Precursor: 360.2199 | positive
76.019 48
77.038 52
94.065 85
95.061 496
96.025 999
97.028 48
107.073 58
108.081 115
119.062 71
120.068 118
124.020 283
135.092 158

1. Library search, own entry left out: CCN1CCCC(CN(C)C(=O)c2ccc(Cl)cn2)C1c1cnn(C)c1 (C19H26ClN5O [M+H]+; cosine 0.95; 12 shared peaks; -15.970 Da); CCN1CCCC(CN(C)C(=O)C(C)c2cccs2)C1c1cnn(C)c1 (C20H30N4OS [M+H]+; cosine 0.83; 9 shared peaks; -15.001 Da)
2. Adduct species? [M+H]+
3. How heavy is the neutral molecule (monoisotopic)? 359.2121
4. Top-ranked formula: C19H26FN5O
5. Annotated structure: CCN1CCCC(CN(C)C(=O)c2ccc(F)cn2)C1c1cnn(C)c1
6. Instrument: Bruker timsTOF Pro 2
7. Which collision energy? 60 eV
8. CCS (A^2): 185.7
